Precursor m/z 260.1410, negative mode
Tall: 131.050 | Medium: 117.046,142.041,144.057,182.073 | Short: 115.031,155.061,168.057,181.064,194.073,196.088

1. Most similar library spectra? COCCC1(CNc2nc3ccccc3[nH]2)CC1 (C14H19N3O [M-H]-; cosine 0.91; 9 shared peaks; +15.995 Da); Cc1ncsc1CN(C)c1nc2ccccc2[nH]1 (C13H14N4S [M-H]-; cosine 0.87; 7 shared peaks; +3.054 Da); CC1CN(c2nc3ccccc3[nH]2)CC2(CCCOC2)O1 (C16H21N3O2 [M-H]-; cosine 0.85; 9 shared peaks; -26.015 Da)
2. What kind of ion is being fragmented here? [M-H]-
3. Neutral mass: 261.1477
4. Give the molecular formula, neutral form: C14H19N3O2
5. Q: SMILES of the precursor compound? COC1(CNc2nc3ccccc3[nH]2)CCOCC1
6. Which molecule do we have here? N-[(4-methoxyoxan-4-yl)methyl]-1H-1,3-benzodiazol-2-amine
7. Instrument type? Bruker timsTOF Pro 2
8. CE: 60 eV
9. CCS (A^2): 165.0
